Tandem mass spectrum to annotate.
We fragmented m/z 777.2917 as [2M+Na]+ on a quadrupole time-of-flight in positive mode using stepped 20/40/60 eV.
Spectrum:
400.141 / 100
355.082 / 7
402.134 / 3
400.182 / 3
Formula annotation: C19H24ClN3O3
Functional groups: amide, tertiary amine, benzene ring, aryl chloride
Structure, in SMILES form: CN(C)C(CNC(=O)c1coc(C2CCOCC2)n1)c1ccc(Cl)cc1
